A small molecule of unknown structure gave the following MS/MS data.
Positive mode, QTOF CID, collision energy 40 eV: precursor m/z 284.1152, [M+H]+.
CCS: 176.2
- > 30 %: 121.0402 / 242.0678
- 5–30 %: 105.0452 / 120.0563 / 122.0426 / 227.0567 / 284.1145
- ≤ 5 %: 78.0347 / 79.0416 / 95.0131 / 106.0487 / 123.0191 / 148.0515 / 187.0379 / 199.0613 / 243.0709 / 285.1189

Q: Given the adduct [M+H]+, what is the neutral mass? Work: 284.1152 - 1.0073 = 283.1079 Da.
Of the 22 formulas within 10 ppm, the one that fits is C14H13N5O2 (+3.5 ppm, RDBE 11).
Sub-formulas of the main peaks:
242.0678 C11H8N5O2+, loss of propene (C3H6)
121.0402 C6H5N2O+, loss of C8H9N3O
120.0563 C6H6N3+, loss of C8H8N2O2
105.0452 C6H5N2+, loss of C8H9N3O2
Substructure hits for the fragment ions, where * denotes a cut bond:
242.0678 *n1nc(-c2nc(-c3cccnc3)no2)ccc1=O
121.0402 *CCn1nc(*)ccc1=O
The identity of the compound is CCCn1nc(-c2nc(-c3cccnc3)no2)ccc1=O, formula C14H13N5O2.
